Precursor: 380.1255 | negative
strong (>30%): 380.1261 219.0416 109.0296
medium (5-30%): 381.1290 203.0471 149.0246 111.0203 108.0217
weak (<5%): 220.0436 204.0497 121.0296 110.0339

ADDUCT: [M-H]-
FORMULA: C20H19N3O5
PRECURSOR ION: C20H18N3O5-
FRAGMENTS: 149.0246 C8H5O3-; 121.0296 C7H5O2-; 109.0296 C6H5O2-; 108.0217 C4H2N3O-
SMILES: CC(C)Oc1ccc(-c2nonc2NC(=O)C2COc3ccccc3O2)cc1
INSTRUMENT: Bruker timsTOF Pro 2
COLLISION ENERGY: 20 eV
CCS: 194.3
